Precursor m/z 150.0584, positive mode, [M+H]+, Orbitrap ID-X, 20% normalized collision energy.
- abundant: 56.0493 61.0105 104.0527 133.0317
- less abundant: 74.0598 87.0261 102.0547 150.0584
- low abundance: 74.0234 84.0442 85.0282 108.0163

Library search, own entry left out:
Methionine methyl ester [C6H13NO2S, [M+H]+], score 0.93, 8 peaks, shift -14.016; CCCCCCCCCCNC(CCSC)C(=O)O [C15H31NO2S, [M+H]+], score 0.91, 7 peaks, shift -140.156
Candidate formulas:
C5H11NO2S (+0.5 ppm), C3H5F2N5 (-1.2 ppm)
Write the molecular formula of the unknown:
C5H11NO2S
Assign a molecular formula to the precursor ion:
C5H12NO2S+
How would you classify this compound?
Organic acids and derivatives > Carboxylic acids and derivatives > Amino acids, peptides, and analogues
NPClassifier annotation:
Amino acids and Peptides; Small peptides; Aminoacids
Best-matching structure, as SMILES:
CSCCC(N)C(=O)O
Can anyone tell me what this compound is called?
L-methionine
